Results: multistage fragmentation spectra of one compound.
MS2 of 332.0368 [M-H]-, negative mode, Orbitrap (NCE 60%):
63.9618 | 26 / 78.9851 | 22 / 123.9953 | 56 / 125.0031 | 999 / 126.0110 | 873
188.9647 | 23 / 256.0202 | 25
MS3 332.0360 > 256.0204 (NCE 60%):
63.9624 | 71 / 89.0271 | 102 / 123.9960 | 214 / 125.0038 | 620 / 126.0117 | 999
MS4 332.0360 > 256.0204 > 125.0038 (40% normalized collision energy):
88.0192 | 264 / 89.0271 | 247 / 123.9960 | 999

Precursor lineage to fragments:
C13H15ClNO5S- -(C2H4O3)-> C11H11ClNO2S-
formula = C13H16ClNO5S
smiles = COC(CS(=O)(=O)Nc1ccc(Cl)cc1C(=O)O)C1CC1
name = 5-chloro-2-(2-cyclopropyl-2-methoxyethanesulfonamido)benzoic acid
